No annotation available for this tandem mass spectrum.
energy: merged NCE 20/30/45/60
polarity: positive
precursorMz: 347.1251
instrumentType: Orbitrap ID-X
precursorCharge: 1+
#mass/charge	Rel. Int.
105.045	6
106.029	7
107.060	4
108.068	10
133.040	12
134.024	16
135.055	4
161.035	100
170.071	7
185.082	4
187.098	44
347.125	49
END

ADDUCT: [M+H]+
FORMULA: C18H14N6O2
NAME: 5-(furan-2-yl)-N-{4-[(pyrimidin-2-yl)amino]phenyl}-1H-pyrazole-4-carboxamide
SMILES: O=C(Nc1ccc(Nc2ncccn2)cc1)c1cn[nH]c1-c1ccco1
